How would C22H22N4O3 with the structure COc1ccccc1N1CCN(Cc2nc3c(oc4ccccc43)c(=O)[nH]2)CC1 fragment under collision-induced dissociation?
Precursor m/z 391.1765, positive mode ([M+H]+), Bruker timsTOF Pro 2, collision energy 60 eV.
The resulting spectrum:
- High [> 30 %]: 120.0450 [C7H6NO+]; 134.0604 [C8H8NO+]; 135.0682; 150.0919 [C9H12NO+]; 175.0870 [C10H11N2O+]; 190.1107 [C11H14N2O+]
- Mid [5–30 %]: 169.0405 [C10H5N2O+]; 199.0504 [C11H7N2O2+]
CCS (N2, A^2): 198.7
